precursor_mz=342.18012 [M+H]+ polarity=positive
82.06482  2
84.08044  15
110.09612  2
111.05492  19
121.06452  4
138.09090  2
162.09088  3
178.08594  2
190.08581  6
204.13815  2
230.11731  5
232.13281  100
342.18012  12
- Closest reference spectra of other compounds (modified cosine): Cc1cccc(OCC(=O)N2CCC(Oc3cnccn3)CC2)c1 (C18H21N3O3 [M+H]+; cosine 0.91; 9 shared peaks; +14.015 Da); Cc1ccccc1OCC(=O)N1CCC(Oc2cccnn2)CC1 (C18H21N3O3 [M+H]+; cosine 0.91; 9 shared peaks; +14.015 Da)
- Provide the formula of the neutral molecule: C19H23N3O3
- Peak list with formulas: 232.13281 C14H18NO2+, 111.05492 C5H7N2O+, 84.08044 C5H10N+
- IHD? 10
- In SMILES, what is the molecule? C1CN(C(=O)C(C)Oc2ccccc2)CCC1Oc1ncc(C)cn1
- Instrument: Orbitrap ID-X
- Collision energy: NCE 15
